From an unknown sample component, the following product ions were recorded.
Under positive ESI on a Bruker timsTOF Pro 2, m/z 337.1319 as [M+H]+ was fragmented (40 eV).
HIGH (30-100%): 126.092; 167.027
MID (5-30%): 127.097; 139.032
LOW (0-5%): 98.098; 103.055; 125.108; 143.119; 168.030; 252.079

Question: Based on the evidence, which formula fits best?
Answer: C17H21ClN2O3
Question: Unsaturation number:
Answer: 8
Question: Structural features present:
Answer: amide, lactam, benzene ring, aryl chloride
Question: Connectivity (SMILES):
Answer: CC(CN1CCCC1=O)NC(=O)Cc1cc(Cl)cc2c1OCC2
Question: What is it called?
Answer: 2-(5-chloro-2,3-dihydro-1-benzofuran-7-yl)-N-[1-(2-oxopyrrolidin-1-yl)propan-2-yl]acetamide
